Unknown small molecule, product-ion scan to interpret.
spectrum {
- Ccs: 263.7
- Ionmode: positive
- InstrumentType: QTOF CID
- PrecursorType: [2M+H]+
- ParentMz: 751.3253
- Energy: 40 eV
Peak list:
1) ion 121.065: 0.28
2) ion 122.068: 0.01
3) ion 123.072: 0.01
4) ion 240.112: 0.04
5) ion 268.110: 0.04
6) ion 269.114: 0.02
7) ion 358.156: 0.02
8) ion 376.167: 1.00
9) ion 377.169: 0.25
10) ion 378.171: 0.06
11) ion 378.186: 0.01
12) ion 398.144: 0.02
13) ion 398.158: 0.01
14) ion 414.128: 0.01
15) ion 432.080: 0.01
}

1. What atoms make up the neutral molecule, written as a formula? C22H21N3O3
2. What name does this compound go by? N-{1-[(4-methoxyphenyl)methyl]-2-oxopyrrolidin-3-yl}isoquinoline-1-carboxamide
3. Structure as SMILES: COc1ccc(CN2CCC(NC(=O)c3nccc4ccccc34)C2=O)cc1
